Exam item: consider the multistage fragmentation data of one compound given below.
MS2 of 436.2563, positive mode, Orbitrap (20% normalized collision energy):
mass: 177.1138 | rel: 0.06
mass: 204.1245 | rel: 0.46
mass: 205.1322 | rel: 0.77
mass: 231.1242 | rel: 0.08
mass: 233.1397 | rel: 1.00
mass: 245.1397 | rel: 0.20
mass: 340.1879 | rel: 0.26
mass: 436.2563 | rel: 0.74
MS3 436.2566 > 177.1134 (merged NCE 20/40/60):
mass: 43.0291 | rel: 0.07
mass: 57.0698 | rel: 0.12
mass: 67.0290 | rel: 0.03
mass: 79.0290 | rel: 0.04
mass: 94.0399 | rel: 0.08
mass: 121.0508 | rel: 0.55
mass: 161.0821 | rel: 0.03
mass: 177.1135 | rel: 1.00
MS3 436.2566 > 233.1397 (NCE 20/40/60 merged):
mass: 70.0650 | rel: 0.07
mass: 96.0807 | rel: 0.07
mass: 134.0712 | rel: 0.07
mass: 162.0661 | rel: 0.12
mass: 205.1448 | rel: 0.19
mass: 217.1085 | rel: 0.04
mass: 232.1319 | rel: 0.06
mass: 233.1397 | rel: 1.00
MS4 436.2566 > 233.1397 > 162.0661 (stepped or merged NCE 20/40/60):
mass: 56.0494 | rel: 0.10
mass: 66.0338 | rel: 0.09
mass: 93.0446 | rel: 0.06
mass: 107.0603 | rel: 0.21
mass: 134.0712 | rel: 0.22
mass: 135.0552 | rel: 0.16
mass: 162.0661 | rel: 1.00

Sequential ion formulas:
C22H30N9O+ -(C13H17N5O)-> C9H13N4+
C22H30N9O+ -(C10H13N5)-> C12H17N4O+ -(C4H9N)-> C8H8N3O+
adduct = [M+H]+
formula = C22H29N9O
smiles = CN(C(=O)c1ccc(N2CCCC2)nn1)C1CN(c2ccc3nnc(C(C)(C)C)n3n2)C1
